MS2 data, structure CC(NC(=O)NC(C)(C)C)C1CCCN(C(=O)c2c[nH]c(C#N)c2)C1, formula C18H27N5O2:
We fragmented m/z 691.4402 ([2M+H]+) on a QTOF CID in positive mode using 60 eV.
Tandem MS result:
112.1126 399
119.0236 40
155.1176 218
162.0662 71
230.1290 999
247.1555 303
273.1346 434
